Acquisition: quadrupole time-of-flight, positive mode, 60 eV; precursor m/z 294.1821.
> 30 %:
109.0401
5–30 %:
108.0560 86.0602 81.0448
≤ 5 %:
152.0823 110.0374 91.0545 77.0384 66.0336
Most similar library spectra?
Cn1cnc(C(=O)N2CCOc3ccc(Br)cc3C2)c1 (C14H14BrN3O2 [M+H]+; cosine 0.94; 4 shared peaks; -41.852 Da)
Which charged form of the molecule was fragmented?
[M+H]+
Possible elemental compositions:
C8H23N9OS (+0.7 ppm), C15H23N3O3 (+3.0 ppm), C13H25F2N3S (+3.7 ppm), C15H23F4N (-6.3 ppm); 14 CHNOPSFCl formulas within 10 ppm
Q: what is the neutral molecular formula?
C15H23N3O3
Precursor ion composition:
C15H24N3O3+
Proposed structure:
C1CCC(C2COCCN2C(=O)c2c[nH]c(C)n2)C1OC
Molecule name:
3-(2-methoxycyclopentyl)-4-(2-methyl-1H-imidazole-4-carbonyl)morpholine
